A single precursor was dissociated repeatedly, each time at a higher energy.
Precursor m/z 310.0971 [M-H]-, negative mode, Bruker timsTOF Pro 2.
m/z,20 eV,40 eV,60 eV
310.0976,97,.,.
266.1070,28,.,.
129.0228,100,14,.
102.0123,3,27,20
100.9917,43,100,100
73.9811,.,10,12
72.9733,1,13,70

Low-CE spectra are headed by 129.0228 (C5H6ClN2-); high-CE spectra are headed by 100.9917 (C3H2ClN2-).
Q: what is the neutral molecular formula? C14H18ClN3O3. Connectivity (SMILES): CCn1ncc(Cl)c1C(=O)N1CC(C(=O)O)C(C2CC2)C1.
